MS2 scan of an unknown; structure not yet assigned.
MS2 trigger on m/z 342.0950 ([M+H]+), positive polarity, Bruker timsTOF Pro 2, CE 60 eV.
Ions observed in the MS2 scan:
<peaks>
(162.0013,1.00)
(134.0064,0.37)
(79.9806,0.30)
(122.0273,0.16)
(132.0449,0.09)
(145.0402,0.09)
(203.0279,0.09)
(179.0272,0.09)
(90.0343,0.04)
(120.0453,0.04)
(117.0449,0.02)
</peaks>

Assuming [M+H]+, subtracting the adduct gives 342.0950 - 1.0073 = 341.0877 Da for the neutral.
Accurate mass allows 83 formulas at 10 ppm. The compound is C14H19N3O3S2 (+2.8 ppm, 7 rings plus double bonds).
Proposed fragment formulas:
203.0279 C10H7N2OS+, loss of C4H13NO2S
162.0013 C8H4NOS+, loss of C6H16N2O2S
145.0402 C8H5N2O+, loss of C6H15NO2S2
122.0273 C3H8NO2S+, loss of C11H12N2OS
79.9806 H2NO2S+, loss of C14H18N2OS
Proposed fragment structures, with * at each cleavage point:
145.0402 *c1nc2ccccc2c(=O)n1*
122.0273 *CCCS(N)(=O)=O
79.9806 *S(N)(=O)=O
In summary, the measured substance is CC(C)n1c(SCCCS(N)(=O)=O)nc2ccccc2c1=O, of composition C14H19N3O3S2.
